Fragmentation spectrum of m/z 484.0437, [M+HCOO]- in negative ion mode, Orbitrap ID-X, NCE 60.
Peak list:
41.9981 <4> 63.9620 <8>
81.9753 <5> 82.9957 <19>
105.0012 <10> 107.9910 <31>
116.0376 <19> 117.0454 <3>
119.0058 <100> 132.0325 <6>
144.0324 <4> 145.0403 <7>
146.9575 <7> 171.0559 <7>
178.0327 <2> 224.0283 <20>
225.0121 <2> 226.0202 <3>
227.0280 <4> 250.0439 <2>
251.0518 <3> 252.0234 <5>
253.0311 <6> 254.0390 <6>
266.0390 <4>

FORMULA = C18H15F2N3O4S2
SMILES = CC1CC(NC(=O)c2ccc(-c3noc(C(F)F)n3)cc2)c2ccsc2S1(=O)=O
